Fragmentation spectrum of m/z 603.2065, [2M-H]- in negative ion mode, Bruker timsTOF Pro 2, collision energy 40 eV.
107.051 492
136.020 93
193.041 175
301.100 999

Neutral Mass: 302.1067
Formula: C16H15FN2O3
Rdbe: 10
Smiles: CNC(=O)c1cc(NC(=O)Cc2cccc(O)c2)ccc1F
Name: 2-fluoro-5-[2-(3-hydroxyphenyl)acetamido]-N-methylbenzamide
